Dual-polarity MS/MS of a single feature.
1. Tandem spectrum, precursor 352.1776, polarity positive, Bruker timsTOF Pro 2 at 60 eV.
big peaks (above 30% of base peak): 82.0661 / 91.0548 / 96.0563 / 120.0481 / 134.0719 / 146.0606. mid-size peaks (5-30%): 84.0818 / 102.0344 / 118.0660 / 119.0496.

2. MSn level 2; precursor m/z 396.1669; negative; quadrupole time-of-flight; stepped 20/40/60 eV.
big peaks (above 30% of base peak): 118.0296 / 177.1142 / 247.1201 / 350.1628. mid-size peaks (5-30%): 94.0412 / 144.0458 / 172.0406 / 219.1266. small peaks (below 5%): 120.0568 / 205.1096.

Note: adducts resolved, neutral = 351.1703 from 352.1776 as [M+H]+, 351.1687 from 396.1669 as [M+HCOO]-.
Formula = C19H21N5O2
Fragments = from the [M+HCOO]- precursor, 350.1628 C19H20N5O2-, 247.1201 C12H15N4O2-, 177.1142 C9H13N4-, 172.0406 C10H6NO2-, 118.0296 C7H4NO-
Smiles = O=C(C(C)Oc1ccccc1C#N)N1CCC(Nc2cccnn2)CC1
